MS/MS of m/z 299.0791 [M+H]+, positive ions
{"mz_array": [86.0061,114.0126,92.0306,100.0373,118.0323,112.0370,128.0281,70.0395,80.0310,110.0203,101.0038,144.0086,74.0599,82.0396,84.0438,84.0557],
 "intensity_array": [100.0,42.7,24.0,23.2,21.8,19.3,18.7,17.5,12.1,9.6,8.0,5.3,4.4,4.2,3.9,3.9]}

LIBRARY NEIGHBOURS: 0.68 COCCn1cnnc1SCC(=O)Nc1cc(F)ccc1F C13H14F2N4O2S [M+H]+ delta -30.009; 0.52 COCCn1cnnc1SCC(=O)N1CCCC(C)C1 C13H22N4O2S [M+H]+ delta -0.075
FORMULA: C9H13F3N4O2S
FRAGMENTS: 114.0126 C3H4N3S+; 112.0370 C3H5F3N+; 100.0373 C2H5F3N+; 92.0306 C3H4F2N+; 86.0061 C3H4NS+
GROUPS: amide; methoxy; thioether; trifluoromethyl
NAME: 2-{[4-(2-methoxyethyl)-4H-1,2,4-triazol-3-yl]sulfanyl}-N-(2,2,2-trifluoroethyl)acetamide
SMILES: COCCn1cnnc1SCC(=O)NCC(F)(F)F
INSTRUMENT: Bruker timsTOF Pro 2
COLLISION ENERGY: 60 eV
CCS: 160.3
